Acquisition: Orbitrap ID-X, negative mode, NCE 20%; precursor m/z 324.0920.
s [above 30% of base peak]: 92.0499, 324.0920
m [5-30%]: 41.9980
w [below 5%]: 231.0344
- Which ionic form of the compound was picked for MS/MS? [M-H]-
- Based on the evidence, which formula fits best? C16H15N5OS
- Write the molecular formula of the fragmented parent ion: C16H14N5OS-
- Major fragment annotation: 92.0499 C6H6N-, 41.9980 CNO-
- Which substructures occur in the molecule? amide, pyridine, thiophene, pyrimidine
- Canonical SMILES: O=C(Cc1cccnc1)NC1CN(c2ncnc3ccsc23)C1
